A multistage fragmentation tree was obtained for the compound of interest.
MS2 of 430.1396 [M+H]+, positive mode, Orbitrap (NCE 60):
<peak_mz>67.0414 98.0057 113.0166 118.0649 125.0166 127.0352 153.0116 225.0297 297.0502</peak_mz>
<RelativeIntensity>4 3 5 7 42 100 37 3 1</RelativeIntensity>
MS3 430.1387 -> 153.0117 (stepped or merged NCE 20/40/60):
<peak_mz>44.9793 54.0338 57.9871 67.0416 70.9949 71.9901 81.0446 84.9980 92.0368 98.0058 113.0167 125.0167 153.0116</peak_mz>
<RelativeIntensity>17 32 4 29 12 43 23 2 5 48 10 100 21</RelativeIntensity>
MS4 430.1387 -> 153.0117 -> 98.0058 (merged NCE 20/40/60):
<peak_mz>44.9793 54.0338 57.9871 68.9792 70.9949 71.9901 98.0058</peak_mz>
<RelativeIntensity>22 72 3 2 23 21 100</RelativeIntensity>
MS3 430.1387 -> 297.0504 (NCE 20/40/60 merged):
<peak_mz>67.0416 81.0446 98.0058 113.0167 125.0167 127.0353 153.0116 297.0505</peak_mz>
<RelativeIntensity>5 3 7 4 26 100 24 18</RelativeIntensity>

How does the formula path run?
C22H22F2N3O2S+ -(C16H17F2NO)-> C6H5N2OS+ -(C2HNO)-> C4H4NS+
C22H22F2N3O2S+ -(C9H11N)-> C13H11F2N2O2S+
{"formula": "C22H21F2N3O2S", "smiles": "O=C(CSc1ncc(CO)n1Cc1c(F)cccc1F)N1CCCc2ccccc21"}
